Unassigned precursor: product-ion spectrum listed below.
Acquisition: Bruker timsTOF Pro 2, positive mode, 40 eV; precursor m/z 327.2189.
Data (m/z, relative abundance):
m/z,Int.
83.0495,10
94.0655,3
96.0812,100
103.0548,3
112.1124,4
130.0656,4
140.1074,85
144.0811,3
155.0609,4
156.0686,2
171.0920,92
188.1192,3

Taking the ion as [M+H]+, the neutral mass is 327.2189 - 1.0073 = 326.2116 Da.
At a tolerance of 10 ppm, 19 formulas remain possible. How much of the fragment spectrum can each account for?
C16H27FN4O2 -0.6 ppm, 65%
C17H31N2O2P -2.1 ppm, 65%
C18H31ClN2O -2.7 ppm, 65%
C19H26N4O +2.9 ppm, 100%
C9H24F2N10O +4.2 ppm, 94%
We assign C19H26N4O, which fits the MS/MS peaks best (+2.9 ppm; RDBE = 9).
Interpretation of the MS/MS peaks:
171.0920 C11H11N2+, loss of C8H16N2O
155.0609 C10H7N2+, loss of C9H20N2O
140.1074 C8H14NO+, loss of C11H13N3
130.0656 C9H8N+, loss of C10H19N3O
112.1124 C7H14N+, loss of C12H13N3O
96.0812 C6H10N+, loss of C13H17N3O
83.0495 C5H7O+, loss of C14H20N4
Give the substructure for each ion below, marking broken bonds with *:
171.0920 *Cc1cccc(-c2cnn(C)c2)c1
155.0609 *c1cccc(-c2cnn(C)c2)c1
140.1074 *C(=O)CC1CCN(C)CC1
112.1124 *CC1CCN(C)CC1
Identified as N-{[3-(1-methyl-1H-pyrazol-4-yl)phenyl]methyl}-2-(1-methylpiperidin-4-yl)acetamide (C19H26N4O); SMILES: CN1CCC(CC(=O)NCc2cccc(-c3cnn(C)c3)c2)CC1
